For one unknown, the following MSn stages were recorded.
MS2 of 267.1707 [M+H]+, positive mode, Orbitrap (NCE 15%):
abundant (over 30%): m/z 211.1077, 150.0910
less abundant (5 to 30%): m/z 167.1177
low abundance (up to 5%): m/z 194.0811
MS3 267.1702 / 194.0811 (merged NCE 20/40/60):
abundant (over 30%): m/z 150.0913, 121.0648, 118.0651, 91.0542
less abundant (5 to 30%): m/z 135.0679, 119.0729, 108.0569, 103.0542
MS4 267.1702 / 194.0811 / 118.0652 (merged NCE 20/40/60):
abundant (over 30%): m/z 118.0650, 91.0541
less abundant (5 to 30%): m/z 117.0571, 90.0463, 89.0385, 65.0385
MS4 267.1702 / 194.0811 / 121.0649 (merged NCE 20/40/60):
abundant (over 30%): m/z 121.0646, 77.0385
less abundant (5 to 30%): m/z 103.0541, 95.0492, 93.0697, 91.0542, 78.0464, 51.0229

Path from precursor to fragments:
C14H23N2O3+, minus C4H11N gives C10H12NO3+, minus C2H4O3 gives C8H8N+
C14H23N2O3+, minus C4H11N gives C10H12NO3+, minus C2H3NO2 gives C8H9O+
Q: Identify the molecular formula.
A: C14H22N2O3
Q: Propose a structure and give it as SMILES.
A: COc1ccccc1C(CN)NC(=O)OC(C)(C)C
